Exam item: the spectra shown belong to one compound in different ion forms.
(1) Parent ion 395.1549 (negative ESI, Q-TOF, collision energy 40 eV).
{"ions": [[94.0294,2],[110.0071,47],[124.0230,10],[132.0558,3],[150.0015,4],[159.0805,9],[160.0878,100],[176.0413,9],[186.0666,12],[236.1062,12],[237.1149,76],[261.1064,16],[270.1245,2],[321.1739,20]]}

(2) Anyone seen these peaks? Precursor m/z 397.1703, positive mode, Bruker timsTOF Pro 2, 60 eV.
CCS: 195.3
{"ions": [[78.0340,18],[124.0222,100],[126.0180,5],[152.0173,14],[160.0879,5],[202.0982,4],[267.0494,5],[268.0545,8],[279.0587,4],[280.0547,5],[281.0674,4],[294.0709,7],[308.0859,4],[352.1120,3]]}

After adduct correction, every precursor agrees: 396.1622 from 395.1549 as [M-H]-; 396.1630 from 397.1703 as [M+H]+.
- Formula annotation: C21H24N4O2S
- Fragmentation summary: from the [M+H]+ precursor, 294.0709 C16H12N3OS+, 268.0545 C14H10N3OS+, 152.0173 C7H6NOS+, 124.0222 C6H6NS+, 78.0340 C5H4N+
- Structure, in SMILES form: N#Cc1c2c(n(CC3CCCO3)c1NC(=O)CSc1ccccn1)CCCC2
